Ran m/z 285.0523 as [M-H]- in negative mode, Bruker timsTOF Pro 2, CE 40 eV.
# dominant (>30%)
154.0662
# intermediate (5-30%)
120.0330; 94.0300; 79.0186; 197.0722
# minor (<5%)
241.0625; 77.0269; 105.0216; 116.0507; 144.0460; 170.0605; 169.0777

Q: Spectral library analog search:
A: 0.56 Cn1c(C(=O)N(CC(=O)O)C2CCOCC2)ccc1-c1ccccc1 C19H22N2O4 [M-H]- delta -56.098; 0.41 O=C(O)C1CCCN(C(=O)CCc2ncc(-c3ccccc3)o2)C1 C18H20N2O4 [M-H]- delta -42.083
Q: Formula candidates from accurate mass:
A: C10H6F4N6 (+2.0 ppm), C14H10N2O5 (+2.1 ppm), C15H11FN2OS (+6.9 ppm); 47 CHNOPSFCl formulas within 10 ppm
Q: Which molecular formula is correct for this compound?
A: C14H10N2O5
Q: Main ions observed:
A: 241.0625 C13H9N2O3-, 197.0722 C12H9N2O-, 120.0330 C6H4N2O-
Q: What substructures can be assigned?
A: carboxylic acid, benzene ring, furan, pyrimidine
Q: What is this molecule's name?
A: 6-methyl-2,4-dioxo-3-phenyl-1H,2H,3H,4H-furo[2,3-d]pyrimidine-5-carboxylic acid
Q: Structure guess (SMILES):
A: Cc1oc2[nH]c(=O)n(-c3ccccc3)c(=O)c2c1C(=O)O
